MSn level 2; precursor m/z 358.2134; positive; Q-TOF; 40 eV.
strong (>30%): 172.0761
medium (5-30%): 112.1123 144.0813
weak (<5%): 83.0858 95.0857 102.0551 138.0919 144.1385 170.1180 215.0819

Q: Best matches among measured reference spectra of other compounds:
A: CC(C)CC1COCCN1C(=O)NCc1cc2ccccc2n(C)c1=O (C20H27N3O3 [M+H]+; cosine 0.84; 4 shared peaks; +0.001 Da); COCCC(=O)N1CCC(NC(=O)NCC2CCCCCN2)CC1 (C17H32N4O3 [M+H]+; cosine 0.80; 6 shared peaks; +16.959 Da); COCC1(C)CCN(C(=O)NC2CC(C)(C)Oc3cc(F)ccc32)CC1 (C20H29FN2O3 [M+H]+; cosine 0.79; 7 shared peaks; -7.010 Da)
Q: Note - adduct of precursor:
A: [M+H]+
Q: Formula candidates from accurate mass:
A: C20H27N3O3 (+2.5 ppm), C18H29F2N3S (+3.1 ppm), C15H28ClN7O (+4.9 ppm), C18H26F3N3O (+9.3 ppm); 41 CHNOPSFCl formulas within 10 ppm
Q: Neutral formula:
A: C20H27N3O3
Q: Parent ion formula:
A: C20H28N3O3+
Q: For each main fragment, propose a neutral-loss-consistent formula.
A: 172.0761 C11H10NO+; 144.0813 C10H10N+; 112.1123 C7H14N+
Q: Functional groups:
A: methoxy, urea, benzene ring, pyridine
Q: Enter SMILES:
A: c1cccc2c1cc(CNC(=O)N1CCCC(C)(OC)CC1)c(=O)n2C
